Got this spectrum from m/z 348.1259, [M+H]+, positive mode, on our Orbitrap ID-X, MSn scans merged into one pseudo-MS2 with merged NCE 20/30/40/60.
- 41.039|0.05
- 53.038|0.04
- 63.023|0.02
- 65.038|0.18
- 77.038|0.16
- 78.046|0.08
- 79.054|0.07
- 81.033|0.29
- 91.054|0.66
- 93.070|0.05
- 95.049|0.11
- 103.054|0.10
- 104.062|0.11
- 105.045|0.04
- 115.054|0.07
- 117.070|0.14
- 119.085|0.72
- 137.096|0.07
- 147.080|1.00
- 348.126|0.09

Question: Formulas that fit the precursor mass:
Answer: C10H17N7O7 (-0.9 ppm), C18H21NO4S (-1.5 ppm), C8H17ClF3N9O (-3.0 ppm), C11H27ClN3O3PS (-3.8 ppm), C9H20F2N5O5P (+4.6 ppm); 40 CHNOPSFCl formulas within 5 ppm
Question: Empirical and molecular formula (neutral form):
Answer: C18H21NO4S
Question: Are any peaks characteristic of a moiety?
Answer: 77.038 = phenyl
Question: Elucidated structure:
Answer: Cc1cc(C)c(C(=O)N2CC(S(=O)(=O)Cc3ccco3)C2)c(C)c1
